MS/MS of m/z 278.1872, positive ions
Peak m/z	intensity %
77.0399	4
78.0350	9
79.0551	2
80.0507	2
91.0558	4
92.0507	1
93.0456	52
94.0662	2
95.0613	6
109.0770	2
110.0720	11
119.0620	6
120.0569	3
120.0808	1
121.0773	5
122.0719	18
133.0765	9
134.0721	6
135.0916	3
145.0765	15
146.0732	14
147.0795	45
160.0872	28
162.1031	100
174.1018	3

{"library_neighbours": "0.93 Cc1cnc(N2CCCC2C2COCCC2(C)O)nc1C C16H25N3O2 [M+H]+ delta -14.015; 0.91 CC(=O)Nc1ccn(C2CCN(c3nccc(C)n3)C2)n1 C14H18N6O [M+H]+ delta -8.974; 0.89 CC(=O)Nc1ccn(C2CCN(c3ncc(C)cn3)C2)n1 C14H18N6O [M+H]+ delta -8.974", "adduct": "[M+H]+", "formula": "C15H23N3O2", "fragments": "162.1031 C9H12N3+; 160.0872 C9H10N3+; 146.0732 C8H8N3+; 145.0765 C9H9N2+; 122.0719 C6H8N3+; 110.0720 C5H8N3+; 93.0456 C5H5N2+; 78.0350 C5H4N+", "groups": "alcohol, pyrrolidine, pyrimidine", "smiles": "Cc1ccnc(N2CCCC2C2COCCC2(C)O)n1", "instrument": "Bruker timsTOF Pro 2", "collision_energy": "60 eV", "ccs": "161.4"}
